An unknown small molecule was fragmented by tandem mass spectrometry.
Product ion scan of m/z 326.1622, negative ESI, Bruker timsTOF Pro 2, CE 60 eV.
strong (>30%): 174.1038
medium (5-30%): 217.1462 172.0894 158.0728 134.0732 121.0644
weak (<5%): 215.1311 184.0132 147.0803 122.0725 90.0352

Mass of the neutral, [M-H]- basis: 326.1622 + 1.0073 = 327.1695 Da
Elemental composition C17H21N5O2 (-0.1 ppm, RDBE 10), picked from 27 formulas within 10 ppm.
Fragment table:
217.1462 C12H17N4-, loss of C5H3NO2
174.1038 C10H12N3-, loss of C7H8N2O2
172.0894 C10H10N3-, loss of C7H10N2O2
158.0728 C9H8N3-, loss of C8H12N2O2
134.0732 C7H8N3-, loss of C10H12N2O2
122.0725 C6H8N3-, loss of C11H12N2O2
121.0644 C8H9O-, loss of C9H11N5O
Annotation: O=C(Cc1ccon1)N1CC(c2nc(C3CC3)n[nH]2)C(C2CC2)C1, C17H21N5O2
